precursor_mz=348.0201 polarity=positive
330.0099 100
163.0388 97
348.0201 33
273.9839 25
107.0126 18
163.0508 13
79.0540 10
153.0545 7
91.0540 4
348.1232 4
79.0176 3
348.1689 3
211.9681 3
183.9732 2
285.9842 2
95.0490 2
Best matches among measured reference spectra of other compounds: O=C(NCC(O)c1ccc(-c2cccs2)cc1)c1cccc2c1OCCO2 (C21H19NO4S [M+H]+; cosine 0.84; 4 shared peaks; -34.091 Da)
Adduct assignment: [M+H]+
Empirical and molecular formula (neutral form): C15H10ClN3O3S
Fragment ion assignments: 330.0099 C15H9ClN3O2S+, 273.9839 C12H5ClN3OS+, 163.0388 C9H7O3+, 107.0126 C6H3O2+, 91.0540 C7H7+, 79.0540 C6H7+, 79.0176 C5H3O+
Output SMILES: O=C(Nc1c(Cl)ccc2nsnc12)c1ccc2c(c1)OCCO2
Proposed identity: N-(5-chloro-2,1,3-benzothiadiazol-4-yl)-2,3-dihydro-1,4-benzodioxine-6-carboxamide
Which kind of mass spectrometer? Orbitrap ID-X
Collision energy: stepped or merged NCE 20/30/60
